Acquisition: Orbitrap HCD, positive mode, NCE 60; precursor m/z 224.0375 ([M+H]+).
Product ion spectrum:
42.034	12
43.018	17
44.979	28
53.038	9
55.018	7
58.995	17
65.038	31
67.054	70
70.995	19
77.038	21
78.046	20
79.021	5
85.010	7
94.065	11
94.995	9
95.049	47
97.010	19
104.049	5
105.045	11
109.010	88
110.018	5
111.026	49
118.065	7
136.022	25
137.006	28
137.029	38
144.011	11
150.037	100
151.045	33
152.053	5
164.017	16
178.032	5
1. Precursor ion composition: C10H10NO3S+
2. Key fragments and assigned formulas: 164.017 C8H6NOS+; 151.045 C8H9NS+; 150.037 C8H8NS+; 137.029 C7H7NS+; 136.022 C7H6NS+; 67.054 C5H7+; 65.038 C5H5+; 53.038 C4H5+
3. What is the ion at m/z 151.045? C8H9NS+
4. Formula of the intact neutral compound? C10H9NO3S
5. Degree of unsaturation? 7
6. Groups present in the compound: carboxylic acid; furan; thiazole
7. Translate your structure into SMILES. Cc1nc(-c2cc(C(=O)O)oc2C)cs1
